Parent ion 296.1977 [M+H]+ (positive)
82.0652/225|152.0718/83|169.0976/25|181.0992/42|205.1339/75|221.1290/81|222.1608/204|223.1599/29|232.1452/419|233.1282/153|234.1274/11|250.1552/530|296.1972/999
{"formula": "C15H25N3O3", "fragments": "250.1552 C13H20N3O2+; 232.1452 C13H18N3O+; 82.0652 C5H8N+", "neutral_losses": "C2H6O (ethanol) to 250.1552", "groups": "amide; primary amine; pyrrolidine", "name": "rac-1-[(3R,4S)-1-(2-tert-butyl-1,3-oxazole-4-carbonyl)-4-ethoxypyrrolidin-3-yl]methanamine", "smiles": "CCOC1CN(C(=O)c2coc(C(C)(C)C)n2)CC1CN", "instrument": "Bruker timsTOF Pro 2", "collision_energy": "20 eV", "ccs": "176.1"}
